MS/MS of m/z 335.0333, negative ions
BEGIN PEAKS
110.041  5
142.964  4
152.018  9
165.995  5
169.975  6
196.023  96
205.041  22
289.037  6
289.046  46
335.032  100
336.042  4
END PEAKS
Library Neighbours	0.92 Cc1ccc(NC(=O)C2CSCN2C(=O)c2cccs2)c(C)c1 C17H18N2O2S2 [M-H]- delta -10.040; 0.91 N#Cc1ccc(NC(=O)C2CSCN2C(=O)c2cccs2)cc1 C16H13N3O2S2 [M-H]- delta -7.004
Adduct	[M-H]-
Formula	C15H13FN2O2S2
Fragments	289.046 C14H10FN2O2S-, 205.041 C10H6FN2O2-, 196.023 C9H7FNOS-, 165.995 C7H4NO2S-, 110.041 C6H5FN-
Smiles	O=C(Nc1cccc(F)c1)C1CSCN1C(=O)c1cccs1
Instrument	Bruker timsTOF Pro 2
Collision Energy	20 eV
Ccs	181.3
